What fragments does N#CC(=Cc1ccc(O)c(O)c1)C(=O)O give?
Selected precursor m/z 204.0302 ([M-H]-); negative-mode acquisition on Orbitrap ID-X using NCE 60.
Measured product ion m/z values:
strong (>30%): 109.0293 [C6H5O2-] 114.0348 [C8H4N-] 131.0375 [C8H5NO-] 159.0326 [C9H5NO2-] 160.0404 [C9H6NO2-]
medium (5-30%): 65.0393 [C5H5-] 108.0215 [C6H4O2-] 142.0297 [C9H4NO-]
